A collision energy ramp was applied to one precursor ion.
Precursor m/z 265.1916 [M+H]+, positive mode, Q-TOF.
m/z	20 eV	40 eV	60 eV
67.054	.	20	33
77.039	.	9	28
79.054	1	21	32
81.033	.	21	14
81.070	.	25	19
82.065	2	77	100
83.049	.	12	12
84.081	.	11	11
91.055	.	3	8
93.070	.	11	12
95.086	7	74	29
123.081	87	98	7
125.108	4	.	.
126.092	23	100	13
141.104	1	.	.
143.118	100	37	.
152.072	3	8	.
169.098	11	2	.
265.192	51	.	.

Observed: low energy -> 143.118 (C7H15N2O+) base peak; high energy -> 82.065 (C5H8N+) base peak.
Question: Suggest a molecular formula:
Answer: C15H24N2O2
Question: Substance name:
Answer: 2-[1-(2-cyclohexylideneacetyl)piperidin-4-yl]acetamide
Question: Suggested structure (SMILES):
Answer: NC(=O)CC1CCN(C(=O)C=C2CCCCC2)CC1
